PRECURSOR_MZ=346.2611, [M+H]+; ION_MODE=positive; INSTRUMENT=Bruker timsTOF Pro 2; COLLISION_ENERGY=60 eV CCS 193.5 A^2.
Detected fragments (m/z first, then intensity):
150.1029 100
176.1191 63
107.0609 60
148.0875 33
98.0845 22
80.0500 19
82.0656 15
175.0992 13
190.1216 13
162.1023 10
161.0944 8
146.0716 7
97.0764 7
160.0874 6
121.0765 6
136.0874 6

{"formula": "C19H31N5O", "smiles": "Cc1cnc(C)c(N2CCN(CC(=O)N3CC(C)CC(C)C3)CC2)n1"}
